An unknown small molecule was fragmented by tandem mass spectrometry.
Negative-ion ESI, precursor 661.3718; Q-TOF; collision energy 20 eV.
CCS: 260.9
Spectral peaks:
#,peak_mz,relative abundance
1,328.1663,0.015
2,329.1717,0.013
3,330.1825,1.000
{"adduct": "[2M-H]-", "formula": "C18H25N3O3", "smiles": "CCC1(CC)C(NC(=O)c2ccc3[nH]c(CO)nc3c2)CC1OC"}
